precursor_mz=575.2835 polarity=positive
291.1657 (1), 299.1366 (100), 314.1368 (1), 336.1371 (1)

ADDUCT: [2M+Na]+
FORMULA: C15H20N2O3
FRAGMENTS: 299.1366 C15H20N2NaO3+
INSTRUMENT: Bruker timsTOF Pro 2
COLLISION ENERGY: 20 eV
CCS: 240.4
